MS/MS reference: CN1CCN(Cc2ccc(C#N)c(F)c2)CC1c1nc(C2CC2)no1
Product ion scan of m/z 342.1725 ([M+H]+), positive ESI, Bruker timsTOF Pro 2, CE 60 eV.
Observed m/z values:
ABUNDANT (over 30%): 134.0407 [C8H5FN+]
LESS ABUNDANT (5 to 30%): 107.0294 [C7H4F+], 98.0843 [C5H10N2+], 70.0665 [C4H8N+]
LOW ABUNDANCE (up to 5%): 97.0766 [C5H9N2+], 83.0607 [C4H7N2+], 160.0576 [C10H7FN+]
